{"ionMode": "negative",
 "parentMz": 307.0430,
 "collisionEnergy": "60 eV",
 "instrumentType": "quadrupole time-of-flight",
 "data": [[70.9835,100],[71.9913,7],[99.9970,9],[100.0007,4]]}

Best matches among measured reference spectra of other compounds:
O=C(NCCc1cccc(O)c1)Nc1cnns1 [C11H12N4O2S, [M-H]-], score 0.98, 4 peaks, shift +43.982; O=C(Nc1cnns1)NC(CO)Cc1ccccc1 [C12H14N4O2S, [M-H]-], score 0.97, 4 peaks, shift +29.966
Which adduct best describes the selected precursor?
[M-H]-
Candidate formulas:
C10H13F5O3S (-0.9 ppm), C13H13ClN4OS (+1.4 ppm), C9H12F4O7 (-5.3 ppm), C8H13ClF4N4S (+5.6 ppm); 80 CHNOPSFCl formulas within 10 ppm
Proposed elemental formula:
C13H13ClN4OS
Assigned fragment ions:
99.9970 C2H2N3S-
In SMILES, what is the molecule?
O=C(Nc1cnns1)NC1(c2ccc(Cl)cc2)CCC1
